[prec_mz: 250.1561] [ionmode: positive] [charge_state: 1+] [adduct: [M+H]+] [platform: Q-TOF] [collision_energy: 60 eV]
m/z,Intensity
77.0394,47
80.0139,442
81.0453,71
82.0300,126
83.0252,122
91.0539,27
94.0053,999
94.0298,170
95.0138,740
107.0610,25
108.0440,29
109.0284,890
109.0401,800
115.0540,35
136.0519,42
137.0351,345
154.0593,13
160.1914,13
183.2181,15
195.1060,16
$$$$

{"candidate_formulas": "C12H24ClNO2 (-2.9 ppm), C13H19N3O2 (+4.4 ppm), C10H23N3O2S (-9.1 ppm); 6 CHNOPSFCl formulas within 10 ppm", "formula": "C13H19N3O2", "fragments": "137.0351 C6H5N2O2+; 109.0401 C5H5N2O+; 94.0298 C5H4NO+; 82.0300 C4H4NO+; 80.0139 C4H2NO+", "rdbe": "6", "smiles": "CCN(C(=O)c1ccc(=O)n(C)n1)C1CCCC1", "name": "N-cyclopentyl-N-ethyl-1-methyl-6-oxo-1,6-dihydropyridazine-3-carboxamide"}
